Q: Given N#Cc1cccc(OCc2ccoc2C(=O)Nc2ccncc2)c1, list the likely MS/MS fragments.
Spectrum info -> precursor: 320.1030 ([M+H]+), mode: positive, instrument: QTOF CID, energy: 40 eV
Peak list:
    202.0742:999
    121.0403:951
    173.0720:516
    201.0665:459
    96.0454:395
    81.0344:193
    145.0768:160
    134.0480:104
